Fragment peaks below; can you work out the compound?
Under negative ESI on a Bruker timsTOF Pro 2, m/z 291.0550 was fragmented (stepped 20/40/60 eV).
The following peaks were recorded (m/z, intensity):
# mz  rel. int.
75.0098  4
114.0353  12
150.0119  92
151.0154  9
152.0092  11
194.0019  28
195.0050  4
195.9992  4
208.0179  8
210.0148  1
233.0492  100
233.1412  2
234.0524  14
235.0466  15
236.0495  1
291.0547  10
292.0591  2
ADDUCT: [M-H]-
NEUTRAL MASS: 292.0615
PRECURSOR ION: C14H12ClN2O3-
FRAGMENTS: 233.0492 C12H10ClN2O-; 208.0179 C10H7ClNO2-; 194.0019 C9H5ClNO2-; 150.0119 C8H5ClN-; 114.0353 C8H4N-
FORMULA: C14H13ClN2O3
RDBE: 9
GROUPS: ester, amide, benzene ring, indole, aryl chloride
SMILES: c1c(C(=O)OCC(=O)NC2CC2)[nH]c2ccc(Cl)cc12
